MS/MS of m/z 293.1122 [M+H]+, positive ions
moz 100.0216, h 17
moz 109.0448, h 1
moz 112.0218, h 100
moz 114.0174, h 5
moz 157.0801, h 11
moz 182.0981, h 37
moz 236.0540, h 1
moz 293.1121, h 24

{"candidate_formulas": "C15H17FN2OS (+1.2 ppm), C12H18F2N2O2S (-2.7 ppm), C12H15F3N2O3 (+5.0 ppm), C9H20Cl2F2N4 (+5.5 ppm), C17H15F3O (-8.8 ppm); 38 CHNOPSFCl formulas within 10 ppm", "formula": "C15H17FN2OS", "fragments": "182.0981 C10H13FNO+; 112.0218 C5H6NS+; 100.0216 C4H6NS+", "smiles": "CCN(CCc1nccs1)C(=O)Cc1cccc(F)c1", "instrument": "Bruker timsTOF Pro 2", "collision_energy": "20 eV", "ccs": "163.0"}
